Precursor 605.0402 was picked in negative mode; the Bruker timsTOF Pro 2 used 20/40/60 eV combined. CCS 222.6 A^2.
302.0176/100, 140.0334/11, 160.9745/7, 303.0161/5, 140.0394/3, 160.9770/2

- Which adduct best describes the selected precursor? [2M-H]-
- Proposed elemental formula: C11H13NO5S2
- Candidate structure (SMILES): CS(=O)(=O)c1ccc(C(=O)NCC2(C(=O)O)CC2)s1
